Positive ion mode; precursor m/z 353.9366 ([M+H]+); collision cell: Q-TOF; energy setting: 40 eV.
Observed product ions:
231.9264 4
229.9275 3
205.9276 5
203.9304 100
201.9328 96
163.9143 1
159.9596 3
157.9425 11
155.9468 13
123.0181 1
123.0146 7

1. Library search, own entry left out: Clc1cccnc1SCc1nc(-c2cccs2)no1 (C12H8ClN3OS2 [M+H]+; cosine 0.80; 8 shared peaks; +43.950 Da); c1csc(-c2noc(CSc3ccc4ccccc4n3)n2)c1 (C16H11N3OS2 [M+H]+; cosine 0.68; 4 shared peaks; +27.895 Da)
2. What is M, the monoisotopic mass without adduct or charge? 352.9292
3. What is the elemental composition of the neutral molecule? C12H8BrN3OS2
4. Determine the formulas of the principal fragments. 201.9328 C6H5BrNS+, 123.0146 C6H5NS+
5. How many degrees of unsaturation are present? 10
6. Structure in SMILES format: c1csc(-c2noc(CSc3ccc(Br)cn3)n2)c1
